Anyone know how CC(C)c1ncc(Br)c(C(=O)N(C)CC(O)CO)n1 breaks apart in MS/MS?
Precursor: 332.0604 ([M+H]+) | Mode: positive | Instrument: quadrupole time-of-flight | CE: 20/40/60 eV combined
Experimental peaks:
# m/z  I(rel)
70.0658  2
88.0767  20
129.9292  26
156.9403  57
198.9872  52
201.0034  5
215.0192  2
226.9826  3
240.0141  18
258.0246  13
263.0030  2
270.0245  13
314.0505  100
332.0606  8
